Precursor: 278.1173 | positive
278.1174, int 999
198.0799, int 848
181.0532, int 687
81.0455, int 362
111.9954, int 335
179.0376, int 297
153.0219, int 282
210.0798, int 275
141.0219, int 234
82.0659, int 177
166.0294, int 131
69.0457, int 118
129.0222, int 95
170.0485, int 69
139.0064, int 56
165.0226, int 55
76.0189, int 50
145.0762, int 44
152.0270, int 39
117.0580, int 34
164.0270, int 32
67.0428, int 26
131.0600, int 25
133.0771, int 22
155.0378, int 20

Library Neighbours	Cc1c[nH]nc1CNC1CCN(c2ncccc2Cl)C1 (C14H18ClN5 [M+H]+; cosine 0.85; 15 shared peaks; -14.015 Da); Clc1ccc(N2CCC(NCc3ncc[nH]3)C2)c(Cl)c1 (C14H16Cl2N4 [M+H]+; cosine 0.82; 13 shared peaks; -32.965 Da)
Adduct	[M+H]+
Candidate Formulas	C10H19N3O4S (+1.4 ppm), C13H16ClN5 (+2.2 ppm), C11H12FN7O (+4.6 ppm), C10H16FN3O5 (+9.5 ppm); 26 CHNOPSFCl formulas within 10 ppm
Formula	C13H16ClN5
Fragments	198.0799 C9H13ClN3+, 181.0532 C9H10ClN2+, 179.0376 C9H8ClN2+, 111.9954 C5H3ClN+, 81.0455 C4H5N2+
Smiles	Clc1cccnc1N1CCC(NCc2ncc[nH]2)C1
Instrument	Bruker timsTOF Pro 2
Collision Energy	20/40/60 eV combined
Ccs	157.7
